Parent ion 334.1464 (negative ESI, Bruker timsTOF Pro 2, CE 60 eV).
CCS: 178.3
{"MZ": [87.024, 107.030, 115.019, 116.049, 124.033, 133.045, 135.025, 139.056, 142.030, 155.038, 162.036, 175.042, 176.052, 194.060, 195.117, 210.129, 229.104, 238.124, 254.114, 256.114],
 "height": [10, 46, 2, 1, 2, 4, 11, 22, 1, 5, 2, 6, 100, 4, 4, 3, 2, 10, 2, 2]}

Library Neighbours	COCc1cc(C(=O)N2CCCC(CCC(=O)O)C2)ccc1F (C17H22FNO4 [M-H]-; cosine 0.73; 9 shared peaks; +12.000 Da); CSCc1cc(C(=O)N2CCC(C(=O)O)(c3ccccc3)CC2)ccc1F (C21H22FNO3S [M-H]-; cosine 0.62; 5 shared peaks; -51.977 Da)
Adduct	[M-H]-
Neutral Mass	335.1533
Formula	C18H22FNO4
Precursor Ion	C18H21FNO4-
Fragments	176.052 C10H7FNO-; 139.056 C8H8FO-; 135.025 C8H4FO-; 107.030 C7H4F-; 87.024 C7H3-
Smiles	COCc1cc(C(=O)N2C(C(=O)O)CC3CCCCC32)ccc1F
